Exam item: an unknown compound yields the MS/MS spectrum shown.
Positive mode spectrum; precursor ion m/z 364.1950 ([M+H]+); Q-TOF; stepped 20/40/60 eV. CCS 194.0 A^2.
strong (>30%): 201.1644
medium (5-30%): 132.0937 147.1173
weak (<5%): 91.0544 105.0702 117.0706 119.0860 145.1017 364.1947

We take [M+H]+, so the intact neutral weighs 364.1950 - 1.0073 = 363.1877 Da.
Accurate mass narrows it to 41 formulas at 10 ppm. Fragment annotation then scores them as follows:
C20H27ClFN3 -0.1 ppm, 100%
C20H29NO3S +2.5 ppm, 100%
C21H22FN5 +5.0 ppm, 100%
C17H25N5O4 -8.1 ppm, 100%
Fragment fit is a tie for C20H29NO3S and C21H22FN5. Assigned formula C20H29NO3S (+2.5 ppm, RDBE 7).
Key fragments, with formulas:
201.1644 C15H21+, loss of C5H9NO3S
147.1173 C11H15+, loss of C9H15NO3S
145.1017 C11H13+, loss of C9H17NO3S
132.0937 C10H12+, loss of C10H18NO3S
119.0860 C9H11+, loss of C11H19NO3S
Matched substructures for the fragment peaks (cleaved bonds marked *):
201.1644 *C1(c2ccc(C(C)(C)C)cc2)CCCC1
147.1173 *c1ccc(C2(*)CCCC2)cc1
145.1017 *c1ccc(C2(*)CCCC2)cc1
132.0937 *c1ccc(C(C)(C)C)cc1
Answer: 1-(4-tert-butylphenyl)-N-(1,1-dioxo-1lambda6-thiolan-3-yl)cyclopentane-1-carboxamide; C20H29NO3S; CC(C)(C)c1ccc(C2(C(=O)NC3CCS(=O)(=O)C3)CCCC2)cc1
Stereochemical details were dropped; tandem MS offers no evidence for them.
